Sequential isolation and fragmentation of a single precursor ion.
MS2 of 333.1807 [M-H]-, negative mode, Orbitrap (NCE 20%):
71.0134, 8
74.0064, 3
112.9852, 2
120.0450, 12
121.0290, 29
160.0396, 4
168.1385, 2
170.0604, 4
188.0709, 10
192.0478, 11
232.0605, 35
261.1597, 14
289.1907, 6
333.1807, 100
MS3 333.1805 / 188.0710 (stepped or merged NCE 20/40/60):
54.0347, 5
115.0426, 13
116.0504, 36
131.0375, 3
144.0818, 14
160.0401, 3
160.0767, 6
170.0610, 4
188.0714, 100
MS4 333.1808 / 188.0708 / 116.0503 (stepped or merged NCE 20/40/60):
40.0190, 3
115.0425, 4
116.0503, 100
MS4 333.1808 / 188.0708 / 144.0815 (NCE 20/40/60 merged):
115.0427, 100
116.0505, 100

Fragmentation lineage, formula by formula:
C18H25N2O4-, minus C7H15NO2 gives C11H10NO2-, minus C3H4O2 gives C8H6N-
C18H25N2O4-, minus C7H15NO2 gives C11H10NO2-, minus CO2 gives C10H10N-
Q: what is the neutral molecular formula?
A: C18H26N2O4
Q: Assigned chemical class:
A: Amino acids, peptides, and analogues
Q: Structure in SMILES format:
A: CCCN(CCC)C(=O)C(CCC(=O)O)NC(=O)c1ccccc1
Q: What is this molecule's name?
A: proglumide
